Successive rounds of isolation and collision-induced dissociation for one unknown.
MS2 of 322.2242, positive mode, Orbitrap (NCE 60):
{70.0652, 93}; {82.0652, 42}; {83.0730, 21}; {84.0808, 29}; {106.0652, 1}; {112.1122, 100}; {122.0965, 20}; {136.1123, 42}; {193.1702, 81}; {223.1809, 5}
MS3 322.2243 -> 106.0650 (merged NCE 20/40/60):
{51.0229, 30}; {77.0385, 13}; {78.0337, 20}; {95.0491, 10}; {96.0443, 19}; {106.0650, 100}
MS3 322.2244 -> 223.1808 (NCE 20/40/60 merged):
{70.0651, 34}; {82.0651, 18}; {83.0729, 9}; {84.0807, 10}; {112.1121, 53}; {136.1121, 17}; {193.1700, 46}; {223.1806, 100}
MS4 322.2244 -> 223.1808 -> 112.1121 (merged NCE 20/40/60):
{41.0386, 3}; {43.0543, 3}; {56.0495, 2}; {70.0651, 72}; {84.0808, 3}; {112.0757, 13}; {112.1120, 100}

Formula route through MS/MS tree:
C16H28N5O2+ -(C9H20N4O2)-> C7H8N+
C16H28N5O2+ -(C3H5N3O)-> C13H23N2O+ -(C6H9NO)-> C7H14N+
ADDUCT: [M+H]+
FORMULA: C16H27N5O2
SMILES: C1CCN(C(C)C)C(=O)C1N1CCCC(n2cc(CO)nn2)C1
